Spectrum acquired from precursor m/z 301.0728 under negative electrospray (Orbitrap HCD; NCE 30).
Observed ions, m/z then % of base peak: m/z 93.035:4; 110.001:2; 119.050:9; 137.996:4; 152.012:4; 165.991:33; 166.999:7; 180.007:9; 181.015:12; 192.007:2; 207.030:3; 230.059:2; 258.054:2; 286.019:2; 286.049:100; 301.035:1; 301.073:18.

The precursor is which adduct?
[M-H]-
Candidate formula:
C16H14O6
Which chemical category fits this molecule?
Phenylpropanoids and polyketides > Flavonoids
From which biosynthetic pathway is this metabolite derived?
Shikimates and Phenylpropanoids / Flavonoids
Structure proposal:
Oc1ccc(C2CC(=O)c3c(cc(O)c(OC)c3O)O2)cc1
Exam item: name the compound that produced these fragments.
6-Methoxynaringenin
